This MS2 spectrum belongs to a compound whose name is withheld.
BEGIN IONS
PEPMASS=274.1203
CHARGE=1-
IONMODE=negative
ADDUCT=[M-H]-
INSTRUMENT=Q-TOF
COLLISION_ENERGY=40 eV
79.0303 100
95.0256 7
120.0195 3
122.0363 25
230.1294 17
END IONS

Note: [M-H]- assumed; M = 274.1203 + 1.0073 = 275.1276 Da.
16 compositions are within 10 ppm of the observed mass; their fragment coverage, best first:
C14H17N3O3 +2.1 ppm, 100%
C10H21F3NO2P +5.0 ppm, 100%
C8H18N7O2P +5.9 ppm, 100%
Parsimony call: C14H17N3O3 (+2.1 ppm, RDBE 8) beats C8H18N7O2P, which covers the fragments equally but needs more heteroatom kinds.
Peak-by-peak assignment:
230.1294 C13H16N3O-, loss of carbon dioxide (CO2)
122.0363 C5H4N3O-, loss of C9H12O2
120.0195 C5H2N3O-, loss of C9H14O2
95.0256 C4H3N2O-, loss of C10H13NO2
79.0303 C4H3N2-, loss of C10H13NO3
Fragment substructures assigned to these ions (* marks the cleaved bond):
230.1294 *c1cnc(C(=O)NC2(CC=C)CCCC2)cn1
122.0363 *NC(=O)c1cnc(*)cn1
120.0195 *NC(=O)c1cnc(*)cn1
79.0303 *c1cnc(*)cn1
Identified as C=CCC1(NC(=O)c2cnc(C(=O)O)cn2)CCCC1 (molecular formula C14H17N3O3).
